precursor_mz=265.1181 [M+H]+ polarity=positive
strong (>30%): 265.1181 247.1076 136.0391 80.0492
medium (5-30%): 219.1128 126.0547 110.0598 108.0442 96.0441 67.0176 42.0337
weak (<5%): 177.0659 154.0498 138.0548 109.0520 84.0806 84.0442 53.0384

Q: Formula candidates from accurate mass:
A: C11H18F2N2OS (+0.1 ppm), C13H16N2O4 (-0.7 ppm), C7H17N6O3P (+3.2 ppm), C8H16F4N2O3 (+4.2 ppm), C14H17FN2S (+4.5 ppm); 7 CHNOPSFCl formulas within 5 ppm
Q: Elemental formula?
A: C13H16N2O4
Q: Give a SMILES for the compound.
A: Cn1ccc(C(=O)N2CCCC(C(=O)O)C2)cc1=O
Q: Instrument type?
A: Orbitrap ID-X
Q: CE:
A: NCE 20/30/45/60 merged
